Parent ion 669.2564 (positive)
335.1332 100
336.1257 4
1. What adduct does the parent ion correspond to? [2M+H]+
2. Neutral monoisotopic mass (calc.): 334.1241
3. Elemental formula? C16H16F2N4O2
4. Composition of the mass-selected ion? C32H33F4N8O4+
5. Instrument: Bruker timsTOF Pro 2
6. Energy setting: 20 eV
7. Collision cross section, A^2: 230.0
